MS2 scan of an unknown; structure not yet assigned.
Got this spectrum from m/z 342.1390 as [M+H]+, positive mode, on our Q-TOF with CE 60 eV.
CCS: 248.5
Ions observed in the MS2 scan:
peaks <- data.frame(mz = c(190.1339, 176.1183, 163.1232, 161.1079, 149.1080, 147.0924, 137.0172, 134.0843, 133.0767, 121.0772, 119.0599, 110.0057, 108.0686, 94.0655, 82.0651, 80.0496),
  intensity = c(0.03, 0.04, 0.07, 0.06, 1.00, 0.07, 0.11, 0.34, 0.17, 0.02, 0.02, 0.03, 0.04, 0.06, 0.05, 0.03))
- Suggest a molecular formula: C17H19N5OS
- Top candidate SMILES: Cn1c(C2CC2)nc2c1CCN(Cc1nc(-c3cccs3)no1)C2
